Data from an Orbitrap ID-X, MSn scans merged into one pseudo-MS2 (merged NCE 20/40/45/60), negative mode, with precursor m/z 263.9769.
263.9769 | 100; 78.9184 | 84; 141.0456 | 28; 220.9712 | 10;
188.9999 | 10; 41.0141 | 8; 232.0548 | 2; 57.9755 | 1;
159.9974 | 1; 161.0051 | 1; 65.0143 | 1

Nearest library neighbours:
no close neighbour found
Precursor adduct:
[M-H]-
Best-fit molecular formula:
C10H8BrN3O
Write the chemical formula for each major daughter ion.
220.9712 C9H6BrN2-; 141.0456 C9H5N2-; 78.9184 Br-
Which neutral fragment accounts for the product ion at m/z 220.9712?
CHNO
Tentative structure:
Nc1nc(=O)c(Br)c(-c2ccccc2)[nH]1
Proper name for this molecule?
2-amino-5-bromo-6-phenylpyrimidin-4-ol
